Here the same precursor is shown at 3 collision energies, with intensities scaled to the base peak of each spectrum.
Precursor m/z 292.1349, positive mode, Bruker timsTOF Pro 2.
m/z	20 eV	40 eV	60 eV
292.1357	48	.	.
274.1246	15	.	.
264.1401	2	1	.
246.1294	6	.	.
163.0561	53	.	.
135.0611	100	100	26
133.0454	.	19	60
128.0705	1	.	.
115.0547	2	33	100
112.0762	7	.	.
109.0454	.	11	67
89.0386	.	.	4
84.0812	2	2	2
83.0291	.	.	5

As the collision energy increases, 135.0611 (C9H8F+) gives way to 115.0547 (C9H7+) as the dominant ion.
- Anyone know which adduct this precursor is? [M+H]+
- Which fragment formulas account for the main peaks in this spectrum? 274.1246 C16H17FNO2+, 163.0561 C10H8FO+, 135.0611 C9H8F+, 133.0454 C9H6F+, 115.0547 C9H7+, 109.0454 C7H6F+
- Which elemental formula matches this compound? C16H18FNO3
- Structural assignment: c1(F)ccccc1C1(C(=O)N2CCCC(C(=O)O)C2)CC1
